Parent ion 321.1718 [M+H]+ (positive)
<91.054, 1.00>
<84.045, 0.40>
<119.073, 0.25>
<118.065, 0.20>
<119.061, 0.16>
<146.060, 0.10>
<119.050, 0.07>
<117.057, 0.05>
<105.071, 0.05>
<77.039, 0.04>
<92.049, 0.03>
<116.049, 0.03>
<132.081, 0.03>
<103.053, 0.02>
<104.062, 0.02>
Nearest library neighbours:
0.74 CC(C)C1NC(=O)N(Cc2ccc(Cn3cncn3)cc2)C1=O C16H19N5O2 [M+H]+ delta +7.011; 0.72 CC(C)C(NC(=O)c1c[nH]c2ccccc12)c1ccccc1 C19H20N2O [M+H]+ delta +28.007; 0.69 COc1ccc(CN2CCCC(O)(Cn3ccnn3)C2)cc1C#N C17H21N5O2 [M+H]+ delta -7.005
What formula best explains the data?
C19H20N4O
Write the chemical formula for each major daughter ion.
119.073 C8H9N+; 91.054 C7H7+; 84.045 C4H6NO+
How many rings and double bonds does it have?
12
Structure, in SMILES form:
O=C(NCc1ccc(Cn2cnc3ccccc32)cc1)N1CCC1
Molecule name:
N-({4-[(1H-1,3-benzodiazol-1-yl)methyl]phenyl}methyl)azetidine-1-carboxamide
Instrument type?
Bruker timsTOF Pro 2
Energy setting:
60 eV
Collision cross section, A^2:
179.7
